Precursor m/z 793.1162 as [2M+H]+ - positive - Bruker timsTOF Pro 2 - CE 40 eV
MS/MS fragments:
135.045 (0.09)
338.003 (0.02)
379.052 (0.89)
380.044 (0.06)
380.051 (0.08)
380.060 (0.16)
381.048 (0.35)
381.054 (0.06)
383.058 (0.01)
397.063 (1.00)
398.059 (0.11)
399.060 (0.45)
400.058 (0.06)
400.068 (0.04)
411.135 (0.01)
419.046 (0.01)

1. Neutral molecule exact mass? 396.0547
2. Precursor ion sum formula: C34H35Cl2N4O10S2+
3. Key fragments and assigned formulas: 135.045 C8H7O2+
4. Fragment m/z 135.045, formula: C8H7O2+
5. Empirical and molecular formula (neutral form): C17H17ClN2O5S
6. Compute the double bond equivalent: 10
7. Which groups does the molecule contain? carboxylic acid, amide, sulfonamide, benzene ring, aryl chloride
8. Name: 4-({[2-chloro-5-(dimethylsulfamoyl)phenyl]formamido}methyl)benzoic acid
9. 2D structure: CN(C)S(=O)(=O)c1ccc(Cl)c(C(=O)NCc2ccc(C(=O)O)cc2)c1
